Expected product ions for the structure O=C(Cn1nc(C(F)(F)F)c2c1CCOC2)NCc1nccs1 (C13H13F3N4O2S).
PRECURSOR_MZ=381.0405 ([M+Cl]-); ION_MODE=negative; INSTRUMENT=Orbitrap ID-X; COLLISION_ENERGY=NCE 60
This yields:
```text
(44.998, 20)
(68.995, 100)
(83.991, 48)
(150.017, 20)
(155.042, 59)
(161.033, 77)
(173.033, 24)
(175.048, 29)
(191.043, 57)
```
